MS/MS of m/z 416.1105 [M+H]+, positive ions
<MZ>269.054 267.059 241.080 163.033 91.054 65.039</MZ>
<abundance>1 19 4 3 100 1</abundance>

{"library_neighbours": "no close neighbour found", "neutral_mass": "415.1024", "formula": "C20H21N3O3S2", "precursor_ion": "C20H22N3O3S2+", "diagnostic_ions": "91.054 = benzyl/tropylium", "groups": "amide; sulfone; benzene ring; thiophene; pyrazole", "smiles": "CC1(NC(=O)c2cn(Cc3ccccc3)nc2-c2cccs2)CCS(=O)(=O)C1", "name": "1-benzyl-N-(3-methyl-1,1-dioxo-1lambda6-thiolan-3-yl)-3-(thiophen-2-yl)-1H-pyrazole-4-carboxamide", "instrument": "Bruker timsTOF Pro 2", "collision_energy": "40 eV", "ccs": "199.3"}
